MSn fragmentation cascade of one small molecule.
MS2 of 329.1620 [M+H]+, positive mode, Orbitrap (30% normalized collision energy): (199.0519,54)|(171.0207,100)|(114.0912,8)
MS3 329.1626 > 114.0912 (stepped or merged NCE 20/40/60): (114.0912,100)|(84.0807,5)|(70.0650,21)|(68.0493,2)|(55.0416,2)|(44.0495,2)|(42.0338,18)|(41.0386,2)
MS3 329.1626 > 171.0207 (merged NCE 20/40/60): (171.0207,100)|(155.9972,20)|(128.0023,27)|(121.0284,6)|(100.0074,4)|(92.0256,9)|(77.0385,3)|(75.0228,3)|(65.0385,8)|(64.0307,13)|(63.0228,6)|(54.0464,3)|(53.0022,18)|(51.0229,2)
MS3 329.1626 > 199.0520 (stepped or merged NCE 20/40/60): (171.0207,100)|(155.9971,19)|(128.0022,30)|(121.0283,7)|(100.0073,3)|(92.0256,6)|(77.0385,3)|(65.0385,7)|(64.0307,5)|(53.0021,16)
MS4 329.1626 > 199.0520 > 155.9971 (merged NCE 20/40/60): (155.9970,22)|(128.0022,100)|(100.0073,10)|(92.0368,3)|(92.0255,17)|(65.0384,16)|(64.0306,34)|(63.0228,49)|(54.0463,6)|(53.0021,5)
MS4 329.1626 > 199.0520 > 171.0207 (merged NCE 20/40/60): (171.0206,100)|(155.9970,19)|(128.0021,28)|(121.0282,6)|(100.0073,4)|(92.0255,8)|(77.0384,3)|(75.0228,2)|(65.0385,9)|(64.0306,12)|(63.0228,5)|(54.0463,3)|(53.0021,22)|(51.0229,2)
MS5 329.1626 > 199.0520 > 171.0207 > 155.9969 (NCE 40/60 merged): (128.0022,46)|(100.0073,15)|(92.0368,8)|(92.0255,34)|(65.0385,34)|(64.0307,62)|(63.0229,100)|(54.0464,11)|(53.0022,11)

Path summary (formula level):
C16H26ClN2O3+ -(C10H14ClNO2)-> C6H12NO+
C16H26ClN2O3+ -(C8H18N2O)-> C8H8ClO2+
C16H26ClN2O3+ -(C6H14N2O)-> C10H12ClO2+ -(C3H7)-> C7H5ClO2+
C16H26ClN2O3+ -(C6H14N2O)-> C10H12ClO2+ -(C2H4)-> C8H8ClO2+ -(CH3)-> C7H5ClO2+
- Elemental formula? C16H25ClN2O3
- What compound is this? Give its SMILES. CCOc1c(Cl)cc(CNCCN2CCOCC2)cc1OC
